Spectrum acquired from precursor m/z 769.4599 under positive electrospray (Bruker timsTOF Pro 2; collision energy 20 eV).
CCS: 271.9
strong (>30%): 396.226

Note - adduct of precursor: [2M+Na]+. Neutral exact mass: 373.2365. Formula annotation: C21H31N3O3. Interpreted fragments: 396.226 C21H31N3NaO3+.
